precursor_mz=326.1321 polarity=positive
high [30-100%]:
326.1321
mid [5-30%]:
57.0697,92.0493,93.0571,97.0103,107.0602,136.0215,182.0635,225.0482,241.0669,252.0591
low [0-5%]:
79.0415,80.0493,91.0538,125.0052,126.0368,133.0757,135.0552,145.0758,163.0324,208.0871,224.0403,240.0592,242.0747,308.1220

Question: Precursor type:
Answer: [M+H]+
Question: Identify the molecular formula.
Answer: C18H19N3OS
Question: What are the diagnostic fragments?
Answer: 57.0697 = butyl cation
Question: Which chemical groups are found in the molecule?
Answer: amide; benzene ring; pyridine; thiazole
Question: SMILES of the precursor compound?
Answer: CC(C)(C)C(=O)N(Cc1ccccn1)c1nc2ccccc2s1
Question: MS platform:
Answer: Orbitrap ID-X
Question: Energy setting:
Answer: merged NCE 20/30/45/60
